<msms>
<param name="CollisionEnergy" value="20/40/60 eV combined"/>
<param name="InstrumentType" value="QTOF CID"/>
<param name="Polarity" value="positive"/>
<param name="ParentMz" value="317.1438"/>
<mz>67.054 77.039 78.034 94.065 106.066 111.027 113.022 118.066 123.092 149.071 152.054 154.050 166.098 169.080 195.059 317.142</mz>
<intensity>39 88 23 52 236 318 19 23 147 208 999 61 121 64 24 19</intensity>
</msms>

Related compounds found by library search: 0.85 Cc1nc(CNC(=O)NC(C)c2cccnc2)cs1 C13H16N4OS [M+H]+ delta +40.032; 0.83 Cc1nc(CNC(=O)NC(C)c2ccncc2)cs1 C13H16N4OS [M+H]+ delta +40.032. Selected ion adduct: [M+H]+. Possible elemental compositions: C8H22ClFN8S (+1.4 ppm), C16H20N4OS (+2.3 ppm), C15H25ClN2OS (-3.4 ppm), C13H24N4OS2 (-8.3 ppm); 43 CHNOPSFCl formulas within 10 ppm. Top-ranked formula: C16H20N4OS. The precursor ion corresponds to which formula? C16H21N4OS+. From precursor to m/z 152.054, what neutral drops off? C8H11N3O. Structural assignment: Cc1nc2c(s1)C(NC(=O)NCCc1ccccn1)CCC2.
